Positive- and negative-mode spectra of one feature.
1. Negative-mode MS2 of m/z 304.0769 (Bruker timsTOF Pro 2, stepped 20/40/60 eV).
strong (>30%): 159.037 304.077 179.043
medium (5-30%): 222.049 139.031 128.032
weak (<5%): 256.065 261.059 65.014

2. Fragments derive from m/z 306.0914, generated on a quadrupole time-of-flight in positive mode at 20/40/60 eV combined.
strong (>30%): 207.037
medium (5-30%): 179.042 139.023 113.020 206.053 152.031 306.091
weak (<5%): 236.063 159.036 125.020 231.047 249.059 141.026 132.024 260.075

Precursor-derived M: 305.0842 from 304.0769 as [M-H]-, 305.0841 from 306.0914 as [M+H]+.
Molecular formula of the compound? C12H9F2N7O. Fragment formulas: from the [M-H]- precursor, 222.049 C10H6F2N3O-, 179.043 C9H5F2N2-, 159.037 C9H4FN2-, 139.031 C9H3N2-. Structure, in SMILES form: O=C(NCc1nnn[nH]1)c1ccn(-c2c(F)cccc2F)n1.
